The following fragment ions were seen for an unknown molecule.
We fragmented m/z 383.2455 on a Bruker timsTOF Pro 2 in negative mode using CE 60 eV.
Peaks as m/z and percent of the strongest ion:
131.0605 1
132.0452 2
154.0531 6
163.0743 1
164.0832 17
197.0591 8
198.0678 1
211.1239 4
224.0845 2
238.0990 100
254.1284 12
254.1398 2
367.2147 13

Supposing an [M-H]- ion, M works out to 383.2455 + 1.0073 = 384.2528 Da.
Accurate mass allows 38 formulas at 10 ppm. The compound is C22H32N4O2 (+0.7 ppm, 9 rings plus double bonds).
Annotated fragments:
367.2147 C21H27N4O2-, loss of CH4
254.1284 C15H16N3O-, loss of C7H15NO
238.0990 C14H12N3O-, loss of C8H19NO
164.0832 C8H10N3O-, loss of C14H21NO
154.0531 C10H6N2-, loss of C12H25N2O2
Likely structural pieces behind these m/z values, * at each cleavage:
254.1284 *C(=O)Nc1cc(C(C)(C)C)nn1-c1ccccc1C
164.0832 *C(=O)Nc1cc(C(C)(C)C)nn1*
154.0531 *c1cc(*)n(-c2ccccc2C)n1
With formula C22H32N4O2, the structure that explains the spectrum is COCC1CCCN(C(=O)Nc2cc(C(C)(C)C)nn2-c2ccccc2C)C1.
